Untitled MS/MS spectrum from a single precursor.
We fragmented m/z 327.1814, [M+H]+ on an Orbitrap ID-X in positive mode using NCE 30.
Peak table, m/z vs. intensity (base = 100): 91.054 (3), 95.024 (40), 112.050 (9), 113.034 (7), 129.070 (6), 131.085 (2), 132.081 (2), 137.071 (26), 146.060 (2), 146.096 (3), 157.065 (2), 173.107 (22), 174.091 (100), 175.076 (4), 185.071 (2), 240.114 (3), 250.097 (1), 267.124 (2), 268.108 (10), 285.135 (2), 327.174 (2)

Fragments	268.108 C15H14N3O2+, 174.091 C11H12NO+, 173.107 C11H13N2+, 137.071 C7H9N2O+, 95.024 C4H3N2O+
Diagnostic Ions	91.054 = benzyl/tropylium
Formula	C18H22N4O2
Rdbe	10
Smiles	CC(C)n1nccc1C(=O)NC1CCC(=O)NC1c1ccccc1
